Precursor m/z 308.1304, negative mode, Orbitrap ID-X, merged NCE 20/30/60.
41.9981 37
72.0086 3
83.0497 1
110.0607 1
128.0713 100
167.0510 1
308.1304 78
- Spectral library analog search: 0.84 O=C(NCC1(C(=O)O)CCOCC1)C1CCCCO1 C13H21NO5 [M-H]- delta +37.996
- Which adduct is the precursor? [M-H]-
- Candidate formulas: C16H20FNO4 (+0.1 ppm), C12H19N7OS (+1.6 ppm), C10H24N5O2PS (-3.7 ppm), C17H21F2NS (+4.5 ppm); 16 CHNOPSFCl formulas within 5 ppm
- Molecular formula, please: C16H20FNO4
- Indicative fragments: 41.9981 = cyanate
- What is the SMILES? C1CCOC(C(=O)NCC(Cc2cccc(F)c2)C(=O)O)C1
